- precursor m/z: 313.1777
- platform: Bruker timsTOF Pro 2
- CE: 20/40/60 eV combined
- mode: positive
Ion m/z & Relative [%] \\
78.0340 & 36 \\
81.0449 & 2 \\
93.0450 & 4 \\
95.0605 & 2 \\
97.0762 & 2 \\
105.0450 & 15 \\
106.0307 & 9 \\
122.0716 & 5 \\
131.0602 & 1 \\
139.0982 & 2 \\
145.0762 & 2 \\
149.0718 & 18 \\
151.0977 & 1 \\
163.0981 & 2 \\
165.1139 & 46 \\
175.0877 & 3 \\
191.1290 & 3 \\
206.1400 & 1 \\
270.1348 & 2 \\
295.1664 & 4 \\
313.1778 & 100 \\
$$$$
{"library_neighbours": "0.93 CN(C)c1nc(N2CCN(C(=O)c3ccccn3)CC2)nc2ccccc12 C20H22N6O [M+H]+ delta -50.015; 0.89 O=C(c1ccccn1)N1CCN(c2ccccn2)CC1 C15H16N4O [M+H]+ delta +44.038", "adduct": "[M+H]+", "formula": "C16H20N6O", "rdbe": "10", "smiles": "CN(C)c1nccc(N2CCN(C(=O)c3ccccn3)CC2)n1"}
